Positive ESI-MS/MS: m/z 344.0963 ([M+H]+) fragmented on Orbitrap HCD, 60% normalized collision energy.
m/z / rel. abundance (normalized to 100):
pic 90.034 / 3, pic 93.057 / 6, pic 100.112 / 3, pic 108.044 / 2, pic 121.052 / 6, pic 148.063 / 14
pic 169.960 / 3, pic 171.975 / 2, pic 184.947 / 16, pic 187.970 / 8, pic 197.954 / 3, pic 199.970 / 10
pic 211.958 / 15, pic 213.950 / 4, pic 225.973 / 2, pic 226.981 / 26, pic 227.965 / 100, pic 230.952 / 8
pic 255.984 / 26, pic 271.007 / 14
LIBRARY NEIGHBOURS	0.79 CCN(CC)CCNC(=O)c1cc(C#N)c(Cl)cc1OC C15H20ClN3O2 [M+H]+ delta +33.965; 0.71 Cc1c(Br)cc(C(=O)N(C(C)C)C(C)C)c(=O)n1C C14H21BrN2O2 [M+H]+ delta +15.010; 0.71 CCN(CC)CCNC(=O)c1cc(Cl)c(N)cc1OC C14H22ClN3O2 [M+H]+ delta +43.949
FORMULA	C14H22BrN3O2
CLASS	Benzenoids > Phenol ethers > Aminophenyl ethers
SMILES	CCN(CC)CCNC(=O)c1cc(Br)c(N)cc1OC
NAME	bromopride
